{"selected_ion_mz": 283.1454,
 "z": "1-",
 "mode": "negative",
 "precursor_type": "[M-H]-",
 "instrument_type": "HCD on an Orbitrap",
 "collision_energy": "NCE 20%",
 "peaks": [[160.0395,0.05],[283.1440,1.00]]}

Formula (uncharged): C17H20N2O2. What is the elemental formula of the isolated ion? C17H19N2O2-. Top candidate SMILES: O=C(OC1CC2CCC(C1)N2C)c1c[nH]c2ccccc12. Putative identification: tropisetron.
